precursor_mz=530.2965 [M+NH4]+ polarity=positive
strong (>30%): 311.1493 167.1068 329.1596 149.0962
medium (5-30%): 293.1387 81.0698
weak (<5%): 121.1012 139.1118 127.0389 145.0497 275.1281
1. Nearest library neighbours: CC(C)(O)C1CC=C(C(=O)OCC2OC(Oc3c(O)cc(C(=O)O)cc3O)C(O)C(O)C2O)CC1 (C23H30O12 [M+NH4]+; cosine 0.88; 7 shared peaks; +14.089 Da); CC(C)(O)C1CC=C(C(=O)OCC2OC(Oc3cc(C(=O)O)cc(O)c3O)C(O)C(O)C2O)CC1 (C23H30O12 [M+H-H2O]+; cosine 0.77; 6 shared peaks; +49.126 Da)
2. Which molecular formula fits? C26H40O10
3. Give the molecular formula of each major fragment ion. 329.1596 C16H25O7+, 311.1493 C16H23O6+, 293.1387 C16H21O5+, 167.1068 C10H15O2+, 149.0962 C10H13O+, 139.1118 C9H15O+, 121.1012 C9H13+, 81.0698 C6H9+
4. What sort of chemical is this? Lipids and lipid-like molecules > Saccharolipids
5. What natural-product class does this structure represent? Terpenoids / Sesquiterpenoids / Germacrane sesquiterpenoids
6. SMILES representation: CC(C)(O)C1CC=C(C(=O)OCC2OC(OC(=O)C3=CCC(C(C)(C)O)CC3)C(O)C(O)C2O)CC1
7. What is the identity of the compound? Cuniloside B
8. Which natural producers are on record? Eucalyptus globulus, Eucalyptus polybractea, Eucalyptus froggattii and others
9. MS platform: Orbitrap ID-X
10. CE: NCE 20%
